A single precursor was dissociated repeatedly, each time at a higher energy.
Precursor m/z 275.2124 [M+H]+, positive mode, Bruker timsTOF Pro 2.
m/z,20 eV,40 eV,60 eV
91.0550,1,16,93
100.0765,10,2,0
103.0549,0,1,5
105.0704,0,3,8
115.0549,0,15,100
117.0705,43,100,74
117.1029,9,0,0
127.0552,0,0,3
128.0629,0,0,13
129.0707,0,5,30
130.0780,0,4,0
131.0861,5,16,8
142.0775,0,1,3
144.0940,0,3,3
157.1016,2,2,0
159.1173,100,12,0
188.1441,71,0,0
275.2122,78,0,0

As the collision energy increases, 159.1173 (C12H15+) gives way to 115.0549 (C9H7+) as the dominant ion.
Candidate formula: C17H26N2O. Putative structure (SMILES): CC(C)(CNC1CC(c2ccccc2)C1(C)C)C(N)=O. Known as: 3-[(2,2-dimethyl-3-phenylcyclobutyl)amino]-2,2-dimethylpropanamide.
